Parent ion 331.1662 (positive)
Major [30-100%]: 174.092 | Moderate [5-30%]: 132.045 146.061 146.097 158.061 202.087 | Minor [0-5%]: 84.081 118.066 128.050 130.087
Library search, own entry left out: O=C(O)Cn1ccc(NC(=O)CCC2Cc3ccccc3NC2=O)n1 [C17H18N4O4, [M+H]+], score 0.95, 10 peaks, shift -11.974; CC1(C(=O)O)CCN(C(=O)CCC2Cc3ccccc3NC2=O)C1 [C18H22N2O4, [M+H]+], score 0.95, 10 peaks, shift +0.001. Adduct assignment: [M+H]+. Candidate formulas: C18H22N2O4 (+2.9 ppm), C15H26ClF3O2 (+4.8 ppm), C13H28F2N2OS2 (-6.6 ppm), C8H24Cl2N10 (+8.1 ppm), C14H24FN4O2P (-9.6 ppm); 47 CHNOPSFCl formulas within 10 ppm. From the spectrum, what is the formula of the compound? C18H22N2O4. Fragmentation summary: 202.087 C12H12NO2+; 174.092 C11H12NO+; 158.061 C10H8NO+; 146.097 C10H12N+; 146.061 C9H8NO+; 132.045 C8H6NO+; 130.087 C6H12NO2+; 84.081 C5H10N+. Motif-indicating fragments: 84.081 = tetrahydropyridinium (piperidine type). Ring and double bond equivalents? 9. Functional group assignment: carboxylic acid; amide; lactam; benzene ring; piperidine. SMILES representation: O=C1Nc2ccccc2CC1CCC(=O)N1CCCCC1C(=O)O. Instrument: Bruker timsTOF Pro 2. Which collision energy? 40 eV. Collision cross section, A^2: 176.9.
